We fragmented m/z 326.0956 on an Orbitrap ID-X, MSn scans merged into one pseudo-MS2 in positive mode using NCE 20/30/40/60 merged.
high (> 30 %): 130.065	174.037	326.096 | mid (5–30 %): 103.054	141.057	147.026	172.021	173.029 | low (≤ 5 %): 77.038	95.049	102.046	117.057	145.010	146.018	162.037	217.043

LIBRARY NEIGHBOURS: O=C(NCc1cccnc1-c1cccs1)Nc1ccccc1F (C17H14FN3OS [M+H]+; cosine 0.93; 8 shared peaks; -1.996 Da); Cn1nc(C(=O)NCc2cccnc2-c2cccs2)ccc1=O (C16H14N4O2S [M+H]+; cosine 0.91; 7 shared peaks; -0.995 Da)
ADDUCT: [M+H]+
FORMULA: C17H15N3O2S
FRAGMENTS: 217.043 C11H9N2OS+, 174.037 C10H8NS+, 173.029 C10H7NS+, 172.021 C10H6NS+, 162.037 C9H8NS+
GROUPS: amide, pyridine, thiophene
SMILES: O=C(NCc1cccnc1-c1cccs1)c1cc(C2CC2)on1
